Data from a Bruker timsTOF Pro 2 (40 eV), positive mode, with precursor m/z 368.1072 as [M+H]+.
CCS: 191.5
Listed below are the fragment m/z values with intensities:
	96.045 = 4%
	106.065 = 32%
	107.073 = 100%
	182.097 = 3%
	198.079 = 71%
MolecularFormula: C19H17N3O3S
Please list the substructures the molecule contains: amide, aniline nitrogen, sulfonamide, benzene ring, pyridine
Translate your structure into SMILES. Cc1ccc(NS(=O)(=O)c2cccc(C(=O)Nc3cccnc3)c2)cc1
